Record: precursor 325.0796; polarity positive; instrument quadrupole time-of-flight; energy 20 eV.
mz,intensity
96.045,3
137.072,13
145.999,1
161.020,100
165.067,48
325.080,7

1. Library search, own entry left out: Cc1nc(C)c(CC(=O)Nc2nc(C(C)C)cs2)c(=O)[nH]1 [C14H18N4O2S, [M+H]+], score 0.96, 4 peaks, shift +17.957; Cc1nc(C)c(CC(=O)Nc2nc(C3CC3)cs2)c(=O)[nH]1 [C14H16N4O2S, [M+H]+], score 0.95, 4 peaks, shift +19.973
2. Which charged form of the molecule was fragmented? [M+H]+
3. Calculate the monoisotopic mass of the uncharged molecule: 324.0715
4. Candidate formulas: C12H15ClF6O (+2.3 ppm), C13H16N4O2S2 (+2.6 ppm), C15H14F2N2O2S (-6.4 ppm), C16H18FO2PS (-8.0 ppm), C10H17F4O5P (-8.2 ppm); 91 CHNOPSFCl formulas within 10 ppm
5. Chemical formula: C13H16N4O2S2
6. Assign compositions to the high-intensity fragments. 165.067 C8H9N2O2+; 161.020 C5H9N2S2+; 137.072 C7H9N2O+
7. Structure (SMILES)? CSc1sc(NC(=O)Cc2c(C)nc(C)[nH]c2=O)nc1C
